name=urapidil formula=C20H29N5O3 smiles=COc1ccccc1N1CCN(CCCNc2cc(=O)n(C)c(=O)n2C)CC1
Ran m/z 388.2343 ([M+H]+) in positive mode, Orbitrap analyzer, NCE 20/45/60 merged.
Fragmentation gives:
# +++ (30-100%)
70.065 [C4H8N+], 82.065 [C5H8N+], 190.110, 196.108 [C9H14N3O2+], 205.133 [C12H17N2O+], 233.165 [C14H21N2O+], 388.234 [C20H30N5O3+]
# ++ (5-30%)
162.091 [C10H12NO+]
